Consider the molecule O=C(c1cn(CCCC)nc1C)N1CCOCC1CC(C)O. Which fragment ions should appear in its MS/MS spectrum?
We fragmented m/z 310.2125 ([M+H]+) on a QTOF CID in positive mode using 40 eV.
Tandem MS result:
86.060/8%(C4H8NO+) 109.040/100%(C5H5N2O+) 130.050/9% 165.103/92%(C9H13N2O+)
Collision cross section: 178.0
